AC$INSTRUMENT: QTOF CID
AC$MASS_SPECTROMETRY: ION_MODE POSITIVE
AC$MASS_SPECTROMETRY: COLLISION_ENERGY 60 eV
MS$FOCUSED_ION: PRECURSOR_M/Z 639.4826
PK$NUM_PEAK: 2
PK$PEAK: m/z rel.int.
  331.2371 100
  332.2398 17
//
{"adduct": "[2M+Na]+", "formula": "C18H32N2O2", "precursor_ion": "C36H64N4NaO4+"}
